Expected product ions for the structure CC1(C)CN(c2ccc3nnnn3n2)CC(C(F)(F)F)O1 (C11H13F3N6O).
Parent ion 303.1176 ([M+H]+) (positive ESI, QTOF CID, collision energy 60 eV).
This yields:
Mass	RelativeIntensity
84.025	25
101.020	39
106.065	11
124.038	30
148.037	72
166.086	11
204.064	13
220.096	100
